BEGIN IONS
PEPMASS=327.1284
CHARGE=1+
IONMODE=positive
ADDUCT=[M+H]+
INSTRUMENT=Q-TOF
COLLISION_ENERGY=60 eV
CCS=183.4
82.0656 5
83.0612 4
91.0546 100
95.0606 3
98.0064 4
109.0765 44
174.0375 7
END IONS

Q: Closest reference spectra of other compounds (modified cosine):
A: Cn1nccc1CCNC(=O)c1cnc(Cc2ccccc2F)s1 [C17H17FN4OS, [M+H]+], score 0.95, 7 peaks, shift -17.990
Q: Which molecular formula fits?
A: C17H18N4OS
Q: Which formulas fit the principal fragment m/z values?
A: 174.0375 C10H8NS+; 109.0765 C6H9N2+; 98.0064 C4H4NS+; 91.0546 C7H7+; 83.0612 C4H7N2+
Q: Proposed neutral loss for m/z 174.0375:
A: C7H11N3O
Q: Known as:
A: 2-benzyl-N-[2-(1-methyl-1H-pyrazol-5-yl)ethyl]-1,3-thiazole-5-carboxamide
Q: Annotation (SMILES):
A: Cn1nccc1CCNC(=O)c1cnc(Cc2ccccc2)s1
